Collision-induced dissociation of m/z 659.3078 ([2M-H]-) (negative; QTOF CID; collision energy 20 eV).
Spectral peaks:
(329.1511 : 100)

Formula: C18H22N2O4
Fragments: 329.1511 C18H21N2O4-
